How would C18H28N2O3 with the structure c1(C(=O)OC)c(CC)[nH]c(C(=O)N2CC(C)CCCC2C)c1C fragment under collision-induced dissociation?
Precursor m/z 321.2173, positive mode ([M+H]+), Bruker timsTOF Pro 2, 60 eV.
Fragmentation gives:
moderate: m/z 81.070 [C6H9+]	94.066 [C6H8N+]	108.081 [C7H10N+]	119.037 [C7H5NO+]	126.128 [C8H16N+]	128.144 [C8H18N+]	151.063 [C8H9NO2+]	164.072 [C9H10NO2+]
intense: m/z 77.039	79.018 [C5H3O+]	79.055 [C6H7+]	106.066 [C7H8N+]	134.061 [C8H8NO+]	136.077 [C8H10NO+]	162.055 [C9H8NO2+]	194.082 [C10H12NO3+]
